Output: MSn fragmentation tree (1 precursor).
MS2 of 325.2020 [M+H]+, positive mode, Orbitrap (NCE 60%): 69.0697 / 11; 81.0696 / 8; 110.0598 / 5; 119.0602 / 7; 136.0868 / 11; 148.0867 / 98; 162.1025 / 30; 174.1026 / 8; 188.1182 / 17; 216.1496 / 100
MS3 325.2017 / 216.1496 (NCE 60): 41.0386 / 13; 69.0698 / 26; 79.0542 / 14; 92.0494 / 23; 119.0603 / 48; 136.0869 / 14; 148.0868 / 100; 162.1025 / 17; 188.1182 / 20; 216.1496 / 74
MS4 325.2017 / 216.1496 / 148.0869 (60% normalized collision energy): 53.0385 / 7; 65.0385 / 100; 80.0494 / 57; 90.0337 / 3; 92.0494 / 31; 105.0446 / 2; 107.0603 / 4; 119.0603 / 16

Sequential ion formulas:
C19H25N4O+, minus C6H7NO gives C13H18N3+, minus C5H8 gives C8H10N3+
1. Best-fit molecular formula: C19H24N4O
2. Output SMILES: Cc1cccnc1OCC1CCN(c2ncnc3c2CCC3)CC1
